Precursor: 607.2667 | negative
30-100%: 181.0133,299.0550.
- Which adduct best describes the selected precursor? [M-H]-
- Which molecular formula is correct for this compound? C33H40N2O9
- Which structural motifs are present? ester, methoxy, tertiary amine, benzene ring, indole, piperidine
- Assigned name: reserpine
- Inferred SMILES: COC(=O)C1C2CC3c4[nH]c5cc(OC)ccc5c4CCN3CC2CC(OC(=O)c2cc(OC)c(OC)c(OC)c2)C1OC
- Reference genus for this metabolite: Rauvolfia
- MS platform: Orbitrap ID-X
- Which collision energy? NCE 30
